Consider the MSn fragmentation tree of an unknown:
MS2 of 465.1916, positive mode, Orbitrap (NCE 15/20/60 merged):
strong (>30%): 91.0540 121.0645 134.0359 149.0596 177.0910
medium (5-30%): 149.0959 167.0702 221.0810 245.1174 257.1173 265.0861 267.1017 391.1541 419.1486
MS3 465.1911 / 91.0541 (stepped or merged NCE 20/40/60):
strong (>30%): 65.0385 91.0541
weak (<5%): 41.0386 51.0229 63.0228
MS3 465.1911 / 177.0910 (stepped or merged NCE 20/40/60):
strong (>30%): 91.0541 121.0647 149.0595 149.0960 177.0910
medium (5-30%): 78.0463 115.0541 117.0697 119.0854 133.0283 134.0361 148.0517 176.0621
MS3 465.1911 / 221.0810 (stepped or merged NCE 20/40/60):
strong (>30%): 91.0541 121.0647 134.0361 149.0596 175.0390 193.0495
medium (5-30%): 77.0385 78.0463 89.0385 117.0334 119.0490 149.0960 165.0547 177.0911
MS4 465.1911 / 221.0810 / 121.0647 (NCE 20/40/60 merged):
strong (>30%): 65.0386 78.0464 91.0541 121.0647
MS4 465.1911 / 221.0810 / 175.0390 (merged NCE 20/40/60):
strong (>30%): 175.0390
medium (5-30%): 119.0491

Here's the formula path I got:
C27H29O7+, minus C20H22O7 gives C7H7+
C27H29O7+, minus C16H16O5 gives C11H13O2+
C27H29O7+, minus C15H16O3 gives C12H13O4+, minus C4H4O3 gives C8H9O+
C27H29O7+, minus C15H16O3 gives C12H13O4+, minus C2H6O gives C10H7O3+
adduct: [M+H-H2O]+
formula: C27H30O8
smiles: CCOC(=O)C(Oc1ccccc1OC)C(O)c1cc(OC)c(OCc2ccccc2)c(OC)c1
